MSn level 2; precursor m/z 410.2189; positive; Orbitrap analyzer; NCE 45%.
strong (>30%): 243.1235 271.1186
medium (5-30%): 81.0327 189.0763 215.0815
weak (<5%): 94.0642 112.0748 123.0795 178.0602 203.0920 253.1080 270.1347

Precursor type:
[M+H]+
Formula:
C22H27N5O3
Enter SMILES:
Cc1noc(-c2ccc(N3CCCC(C(=O)NC(C)CCc4ccco4)C3)nc2)n1
